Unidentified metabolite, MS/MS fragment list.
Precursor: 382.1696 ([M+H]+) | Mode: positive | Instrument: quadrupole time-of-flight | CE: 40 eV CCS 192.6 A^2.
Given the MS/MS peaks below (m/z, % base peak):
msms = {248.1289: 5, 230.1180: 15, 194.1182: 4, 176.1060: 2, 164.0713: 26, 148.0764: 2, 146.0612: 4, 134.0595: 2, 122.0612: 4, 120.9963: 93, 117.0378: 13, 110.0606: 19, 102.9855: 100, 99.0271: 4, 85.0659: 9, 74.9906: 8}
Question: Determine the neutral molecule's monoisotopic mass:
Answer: 381.1610
Question: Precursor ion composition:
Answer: C19H28NO5S+
Question: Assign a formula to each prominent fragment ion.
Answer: 230.1180 C14H16NO2+; 164.0713 C9H10NO2+; 120.9963 C3H5O3S+; 110.0606 C6H8NO+; 102.9855 C3H3O2S+
Question: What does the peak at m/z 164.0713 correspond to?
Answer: C9H10NO2+
Question: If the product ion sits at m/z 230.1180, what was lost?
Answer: C5H12O3S
Question: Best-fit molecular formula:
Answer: C19H27NO5S
Question: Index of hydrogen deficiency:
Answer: 7
Question: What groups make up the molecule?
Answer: amide, benzene ring
Question: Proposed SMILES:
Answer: O=C(CCS(=O)(=O)C1CCCC1)Nc1cccc(OCC2CCCO2)c1
